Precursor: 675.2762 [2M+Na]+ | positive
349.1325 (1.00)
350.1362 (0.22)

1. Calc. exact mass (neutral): 326.1431
2. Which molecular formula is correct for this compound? C19H19FN2O2
3. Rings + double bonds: 11
4. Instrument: Bruker timsTOF Pro 2
5. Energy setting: 20 eV
6. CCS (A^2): 257.0
